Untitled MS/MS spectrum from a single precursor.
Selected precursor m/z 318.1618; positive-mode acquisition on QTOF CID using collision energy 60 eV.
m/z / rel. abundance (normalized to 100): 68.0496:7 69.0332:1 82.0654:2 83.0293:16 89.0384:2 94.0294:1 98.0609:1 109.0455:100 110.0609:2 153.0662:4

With [M+H]+ as the ion type, we get M = 318.1618 - 1.0073 = 317.1545.
Formula: C17H20FN3O2, +1.8 ppm, RDBE 9 (one of 29 candidates at 10 ppm).
Consistent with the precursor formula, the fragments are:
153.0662 C7H9N2O2+, loss of C10H12FN
109.0455 C7H6F+, loss of C10H15N3O2; fluorobenzyl
68.0496 C4H6N+, loss of C13H15FN2O2
Each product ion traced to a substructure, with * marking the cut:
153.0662 *C(=O)NCc1c(C)noc1C
109.0455 *Cc1cccc(F)c1
68.0496 *CN(*)C1CC1
Everything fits Cc1noc(C)c1CNC(=O)N(Cc1cccc(F)c1)C1CC1, a C17H20FN3O2 molecule.
